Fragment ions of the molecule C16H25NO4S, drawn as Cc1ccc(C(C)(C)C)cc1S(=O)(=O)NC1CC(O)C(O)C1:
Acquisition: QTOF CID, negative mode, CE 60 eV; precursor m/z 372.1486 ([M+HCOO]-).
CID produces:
m/z 63.962; 76 <O2S-> / 79.980; 97 <H2NO2S-> / 162.127; 223 / 193.069; 112 <C11H13OS-> / 211.076; 73 / 211.081; 69 <C11H15O2S-> / 226.091; 999 <C11H16NO2S-> / 252.104; 272
